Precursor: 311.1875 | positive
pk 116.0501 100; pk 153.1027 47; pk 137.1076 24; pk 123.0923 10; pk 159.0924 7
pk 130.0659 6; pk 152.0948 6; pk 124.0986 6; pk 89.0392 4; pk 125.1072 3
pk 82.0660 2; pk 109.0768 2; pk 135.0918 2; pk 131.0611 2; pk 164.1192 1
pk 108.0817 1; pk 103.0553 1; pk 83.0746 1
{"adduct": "[M+H]+", "formula": "C18H22N4O", "precursor_ion": "C18H23N4O+", "rdbe": "10", "smiles": "n1(C)nc(C)c(C2COCCN2Cc2cccc(C#N)c2)c1C", "name": "3-{[3-(1,3,5-trimethyl-1H-pyrazol-4-yl)morpholin-4-yl]methyl}benzonitrile", "instrument": "Bruker timsTOF Pro 2", "collision_energy": "40 eV", "ccs": "176.9"}
